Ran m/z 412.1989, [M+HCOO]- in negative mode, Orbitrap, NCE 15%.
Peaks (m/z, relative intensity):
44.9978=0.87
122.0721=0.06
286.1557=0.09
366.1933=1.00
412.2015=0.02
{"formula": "C20H25N5O2", "smiles": "O=C(NCc1ccc(C(=O)N2CCCCC2)cc1)N1CCn2cncc2C1"}
